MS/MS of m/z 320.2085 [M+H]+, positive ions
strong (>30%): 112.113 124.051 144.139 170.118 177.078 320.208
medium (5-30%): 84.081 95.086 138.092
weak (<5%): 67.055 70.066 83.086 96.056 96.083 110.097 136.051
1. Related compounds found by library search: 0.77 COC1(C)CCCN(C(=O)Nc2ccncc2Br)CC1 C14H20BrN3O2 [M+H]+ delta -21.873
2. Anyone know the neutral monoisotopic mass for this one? 319.2008
3. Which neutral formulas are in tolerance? C16H25N5O2 (+1.2 ppm), C13H26FN5O3 (-2.3 ppm), C14H30N3O3P (-3.9 ppm), C15H30ClN3O2 (-4.5 ppm), C16H30FNO2S (+9.7 ppm); 11 CHNOPSFCl formulas within 10 ppm
4. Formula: C16H25N5O2
5. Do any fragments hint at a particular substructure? 84.081 = tetrahydropyridinium (piperidine type)
6. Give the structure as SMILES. COCCC1CCN(C(=O)Nc2cc(C)n(CCC#N)n2)CC1
7. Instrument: Bruker timsTOF Pro 2
8. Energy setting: 20/40/60 eV combined
9. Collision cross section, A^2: 185.7
